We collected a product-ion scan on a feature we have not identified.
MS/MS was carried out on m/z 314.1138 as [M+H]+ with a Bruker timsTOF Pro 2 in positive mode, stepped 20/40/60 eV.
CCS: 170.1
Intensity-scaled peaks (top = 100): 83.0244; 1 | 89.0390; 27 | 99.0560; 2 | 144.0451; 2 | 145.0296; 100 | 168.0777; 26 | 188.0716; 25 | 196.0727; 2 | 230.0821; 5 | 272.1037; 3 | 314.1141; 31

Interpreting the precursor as [M+H]+ gives M = 314.1138 - 1.0073, i.e. 313.1065 Da.
Only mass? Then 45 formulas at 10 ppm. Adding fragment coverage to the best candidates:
C16H15N3O4 +0.9 ppm, 100%
C9H15N9O2S -1.3 ppm, 100%
C13H16FN3O5 -2.8 ppm, 100%
C11H16ClN7O2 +3.6 ppm, 100%
Result: C16H15N3O4 (+0.9 ppm, RDBE 11). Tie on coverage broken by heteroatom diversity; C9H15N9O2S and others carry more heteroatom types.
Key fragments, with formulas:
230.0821 C13H12NO3+, loss of C3H4N2O
188.0716 C11H10NO2+, loss of C5H6N2O2
168.0777 C7H10N3O2+, loss of C9H6O2
145.0296 C9H5O2+, loss of C7H11N3O2
89.0390 C7H5+, loss of C9H11N3O4
Everything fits 4-(1-benzofuran-2-carbonyl)-2-(5-methyl-1,3,4-oxadiazol-2-yl)morpholine, C16H15N3O4, SMILES Cc1nnc(C2CN(C(=O)c3cc4ccccc4o3)CCO2)o1.
